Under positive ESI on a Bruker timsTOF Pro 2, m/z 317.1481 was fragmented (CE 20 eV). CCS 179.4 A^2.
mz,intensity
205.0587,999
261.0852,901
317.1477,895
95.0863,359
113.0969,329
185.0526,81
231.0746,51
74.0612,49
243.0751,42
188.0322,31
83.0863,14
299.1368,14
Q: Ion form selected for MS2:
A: [M+H]+
Q: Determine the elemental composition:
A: C15H19F3N2O2
Q: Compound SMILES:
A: c1(CC(=O)NC2CCOC(C)(C)C2)cnccc1C(F)(F)F
Q: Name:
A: N-(2,2-dimethyloxan-4-yl)-2-[4-(trifluoromethyl)pyridin-3-yl]acetamide
